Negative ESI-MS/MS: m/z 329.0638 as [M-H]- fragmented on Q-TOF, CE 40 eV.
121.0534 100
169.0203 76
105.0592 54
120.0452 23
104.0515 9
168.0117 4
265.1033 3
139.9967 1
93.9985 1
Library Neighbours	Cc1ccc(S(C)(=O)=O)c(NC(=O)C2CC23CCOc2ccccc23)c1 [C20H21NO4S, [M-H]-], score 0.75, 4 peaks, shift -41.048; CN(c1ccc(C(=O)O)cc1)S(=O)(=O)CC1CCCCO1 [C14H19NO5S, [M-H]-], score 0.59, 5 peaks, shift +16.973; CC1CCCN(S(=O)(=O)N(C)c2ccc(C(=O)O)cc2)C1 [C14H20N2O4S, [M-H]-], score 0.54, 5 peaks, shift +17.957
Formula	C13H18N2O4S2
Name	N-methyl-4-[(4-methyl-1,2,3,6-tetrahydropyridin-1-yl)sulfonyl]benzene-1-sulfonamide
Smiles	CNS(=O)(=O)c1ccc(S(=O)(=O)N2CC=C(C)CC2)cc1
